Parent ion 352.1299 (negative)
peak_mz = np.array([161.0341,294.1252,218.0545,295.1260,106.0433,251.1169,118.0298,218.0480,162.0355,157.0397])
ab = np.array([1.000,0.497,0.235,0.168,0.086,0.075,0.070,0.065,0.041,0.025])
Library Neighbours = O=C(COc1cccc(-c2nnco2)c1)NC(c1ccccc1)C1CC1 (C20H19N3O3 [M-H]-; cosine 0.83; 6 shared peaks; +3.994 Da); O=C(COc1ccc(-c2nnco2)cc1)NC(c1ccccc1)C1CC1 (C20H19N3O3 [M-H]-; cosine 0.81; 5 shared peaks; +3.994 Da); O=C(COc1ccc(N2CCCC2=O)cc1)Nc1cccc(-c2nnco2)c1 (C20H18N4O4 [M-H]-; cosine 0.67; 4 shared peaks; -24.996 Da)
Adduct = [M-H]-
Formula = C19H19N3O4
Smiles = COc1ccc(CCNC(=O)COc2ccc(-c3nnco3)cc2)cc1
Instrument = Bruker timsTOF Pro 2
Collision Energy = 20 eV
Ccs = 185.1
